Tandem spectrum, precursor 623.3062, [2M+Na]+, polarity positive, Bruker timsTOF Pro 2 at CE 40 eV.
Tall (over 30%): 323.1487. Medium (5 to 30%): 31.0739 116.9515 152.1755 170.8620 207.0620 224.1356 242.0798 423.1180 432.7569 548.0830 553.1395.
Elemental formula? C16H20N4O2.
